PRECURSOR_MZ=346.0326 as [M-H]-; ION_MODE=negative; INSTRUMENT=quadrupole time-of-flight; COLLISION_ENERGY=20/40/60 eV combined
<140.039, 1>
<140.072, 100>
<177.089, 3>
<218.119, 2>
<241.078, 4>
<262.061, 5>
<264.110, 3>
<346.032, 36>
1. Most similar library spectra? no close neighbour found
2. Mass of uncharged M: 347.0394
3. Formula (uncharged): C14H15ClFNO4S
4. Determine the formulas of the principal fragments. 140.072 C7H10NO2-
5. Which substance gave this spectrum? 7-[(2-chloro-6-fluorophenyl)methanesulfonyl]-7-azabicyclo[2.2.1]heptane-2-carboxylic acid
6. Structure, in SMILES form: O=C(O)C1CC2CCC1N2S(=O)(=O)Cc1c(F)cccc1Cl
